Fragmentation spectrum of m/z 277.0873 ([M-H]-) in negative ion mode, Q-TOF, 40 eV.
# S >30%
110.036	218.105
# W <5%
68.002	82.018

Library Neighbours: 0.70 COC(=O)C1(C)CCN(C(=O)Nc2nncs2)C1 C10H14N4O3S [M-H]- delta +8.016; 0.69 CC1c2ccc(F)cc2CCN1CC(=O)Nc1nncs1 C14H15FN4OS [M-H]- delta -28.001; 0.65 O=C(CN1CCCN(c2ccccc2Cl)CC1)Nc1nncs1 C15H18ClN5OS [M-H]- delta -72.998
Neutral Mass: 278.0950
Candidate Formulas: C11H14N6OS (-1.5 ppm), C16H16F2S (+1.8 ppm), C9H19N4O2PS (-7.4 ppm); 33 CHNOPSFCl formulas within 10 ppm
Formula: C11H14N6OS
Precursor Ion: C11H13N6OS-
Fragments: 68.002 C2N2O-
Name: 2-[3-(4-methyl-1H-pyrazol-1-yl)azetidin-1-yl]-N-(1,3,4-thiadiazol-2-yl)acetamide
Smiles: c1(NC(=O)CN2CC(n3cc(C)cn3)C2)nncs1
